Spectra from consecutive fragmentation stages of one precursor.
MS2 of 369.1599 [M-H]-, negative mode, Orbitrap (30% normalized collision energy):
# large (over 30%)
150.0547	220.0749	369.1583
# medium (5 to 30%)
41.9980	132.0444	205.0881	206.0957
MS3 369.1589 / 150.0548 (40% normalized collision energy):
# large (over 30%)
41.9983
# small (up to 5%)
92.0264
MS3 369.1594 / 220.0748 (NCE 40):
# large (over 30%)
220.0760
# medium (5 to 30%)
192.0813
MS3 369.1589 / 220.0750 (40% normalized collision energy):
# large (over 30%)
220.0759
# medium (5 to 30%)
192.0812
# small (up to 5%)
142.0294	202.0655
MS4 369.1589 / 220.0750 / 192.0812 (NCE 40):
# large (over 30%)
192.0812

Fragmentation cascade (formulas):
C24H21N2O2-, minus C9H11NO gives C15H10NO-, minus CO gives C14H10N-
Q: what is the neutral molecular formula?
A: C24H22N2O2
Q: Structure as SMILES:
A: COc1cccc(C(=O)NCC(c2ccccc2)c2c[nH]c3ccccc23)c1
